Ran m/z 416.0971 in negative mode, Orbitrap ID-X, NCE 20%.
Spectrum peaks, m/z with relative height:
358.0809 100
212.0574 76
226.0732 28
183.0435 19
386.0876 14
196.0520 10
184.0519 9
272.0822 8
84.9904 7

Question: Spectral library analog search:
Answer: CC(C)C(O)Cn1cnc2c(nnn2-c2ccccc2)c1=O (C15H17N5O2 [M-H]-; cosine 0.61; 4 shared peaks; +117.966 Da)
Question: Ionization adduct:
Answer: [M-H]-
Question: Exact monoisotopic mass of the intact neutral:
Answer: 417.1049
Question: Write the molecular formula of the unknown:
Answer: C19H14F3N5O3
Question: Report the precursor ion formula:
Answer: C19H13F3N5O3-
Question: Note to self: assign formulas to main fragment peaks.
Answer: 226.0732 C11H8N5O-; 212.0574 C10H6N5O-; 84.9904 CF3O-
Question: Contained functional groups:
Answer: alcohol, benzene ring, pyrimidine, trifluoromethyl
Question: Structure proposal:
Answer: O=c1c2nnn(-c3ccccc3)c2ncn1CC(O)c1ccc(OC(F)(F)F)cc1
